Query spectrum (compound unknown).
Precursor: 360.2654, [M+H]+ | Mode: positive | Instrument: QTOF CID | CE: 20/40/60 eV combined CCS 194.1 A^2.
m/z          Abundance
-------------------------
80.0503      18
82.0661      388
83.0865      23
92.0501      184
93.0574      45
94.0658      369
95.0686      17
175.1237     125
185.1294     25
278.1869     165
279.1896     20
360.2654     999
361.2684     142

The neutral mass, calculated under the [M+H]+ assumption, is 360.2654 - 1.0073 = 359.2581 Da.
formula_candidates=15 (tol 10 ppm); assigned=C21H33N3O2; error=+2.4 ppm; rdbe=7
Reading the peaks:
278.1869 C15H24N3O2+, loss of C6H10
175.1237 C11H15N2+, loss of C10H19NO2
94.0658 C6H8N+, loss of C15H26N2O2
93.0574 C6H7N+, loss of C15H27N2O2
92.0501 C6H6N+, loss of C15H28N2O2
82.0661 C5H8N+, loss of C16H26N2O2
The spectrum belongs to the C21H33N3O2 compound O=C(NC1CCN(Cc2cccnc2)CC1)C(CC)OC1CCCCC1.
